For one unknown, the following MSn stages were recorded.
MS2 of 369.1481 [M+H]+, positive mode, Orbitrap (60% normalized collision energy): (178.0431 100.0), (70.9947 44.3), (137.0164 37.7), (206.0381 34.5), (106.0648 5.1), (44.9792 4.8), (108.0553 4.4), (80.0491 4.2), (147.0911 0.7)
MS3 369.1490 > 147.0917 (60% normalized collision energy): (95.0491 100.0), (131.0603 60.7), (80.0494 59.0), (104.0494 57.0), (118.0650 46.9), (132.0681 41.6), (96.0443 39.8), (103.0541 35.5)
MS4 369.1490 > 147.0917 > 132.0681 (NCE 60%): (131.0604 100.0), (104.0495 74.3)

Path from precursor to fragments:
C18H21N6OS+ -(C9H10N4OS)-> C9H11N2+ -(CH3)-> C8H8N2+
formula	C18H20N6OS
smiles	Cc1nc(-c2cnn(C)c2)sc1C(=O)N1CCNCC1c1cccnc1
name	1-[4-methyl-2-(1-methyl-1H-pyrazol-4-yl)-1,3-thiazole-5-carbonyl]-2-(pyridin-3-yl)piperazine
